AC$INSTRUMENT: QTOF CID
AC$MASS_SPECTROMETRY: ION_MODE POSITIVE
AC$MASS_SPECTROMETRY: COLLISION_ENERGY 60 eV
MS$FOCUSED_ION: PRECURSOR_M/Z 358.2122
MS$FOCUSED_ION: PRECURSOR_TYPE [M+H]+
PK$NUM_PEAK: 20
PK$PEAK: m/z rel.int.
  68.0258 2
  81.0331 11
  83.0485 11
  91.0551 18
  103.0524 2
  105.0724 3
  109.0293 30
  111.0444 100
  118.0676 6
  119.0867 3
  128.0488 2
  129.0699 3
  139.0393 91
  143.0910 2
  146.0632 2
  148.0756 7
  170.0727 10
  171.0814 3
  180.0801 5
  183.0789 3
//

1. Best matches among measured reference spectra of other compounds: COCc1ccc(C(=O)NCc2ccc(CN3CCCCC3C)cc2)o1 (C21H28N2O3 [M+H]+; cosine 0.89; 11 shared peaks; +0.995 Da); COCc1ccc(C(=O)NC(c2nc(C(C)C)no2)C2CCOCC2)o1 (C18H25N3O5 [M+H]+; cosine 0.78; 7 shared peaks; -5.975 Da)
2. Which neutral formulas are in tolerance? C20H27N3O3 (-0.9 ppm), C13H33ClN5O2P (-3.1 ppm), C20H27F4N (-8.5 ppm); 40 CHNOPSFCl formulas within 10 ppm
3. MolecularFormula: C20H27N3O3
4. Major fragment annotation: 148.0756 C9H10NO+; 139.0393 C7H7O3+; 118.0676 C8H8N+; 111.0444 C6H7O2+; 109.0293 C6H5O2+; 91.0551 C7H7+; 83.0485 C5H7O+; 81.0331 C5H5O+
5. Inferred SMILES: o1c(COC)ccc1C(=O)NCc1ccc(CN2CCN(C)CC2)cc1
